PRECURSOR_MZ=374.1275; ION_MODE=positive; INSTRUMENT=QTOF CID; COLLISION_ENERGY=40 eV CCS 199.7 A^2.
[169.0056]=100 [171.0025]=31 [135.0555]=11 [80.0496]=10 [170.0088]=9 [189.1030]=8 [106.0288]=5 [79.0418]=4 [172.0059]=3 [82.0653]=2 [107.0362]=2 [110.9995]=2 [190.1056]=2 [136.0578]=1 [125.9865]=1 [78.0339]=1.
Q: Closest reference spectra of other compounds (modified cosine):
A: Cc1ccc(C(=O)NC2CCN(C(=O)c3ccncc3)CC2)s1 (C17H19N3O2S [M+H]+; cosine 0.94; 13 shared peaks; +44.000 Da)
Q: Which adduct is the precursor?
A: [M+H]+
Q: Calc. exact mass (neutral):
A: 373.1193
Q: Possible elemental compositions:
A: C10H22ClFN7O3P (+2.1 ppm), C19H20ClN3O3 (+2.4 ppm), C9H15F4N9O3 (-8.5 ppm), C17H19ClF3N3O (+9.0 ppm), C12H19N7O5S (+9.1 ppm); 103 CHNOPSFCl formulas within 10 ppm
Q: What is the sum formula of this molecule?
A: C19H20ClN3O3
Q: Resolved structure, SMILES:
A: c1(OC)cc(Cl)ccc1C(=O)NC1CCN(C(=O)c2ccncc2)CC1
